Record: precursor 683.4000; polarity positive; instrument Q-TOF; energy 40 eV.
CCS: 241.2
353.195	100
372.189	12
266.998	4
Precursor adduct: [2M+Na]+
Candidate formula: C18H26N4O2
Peak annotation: 353.195 C18H26N4NaO2+
Structure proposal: C12CCN(CC(=O)N(C)Cc3ccccc3C)CC1NC(=O)N2C
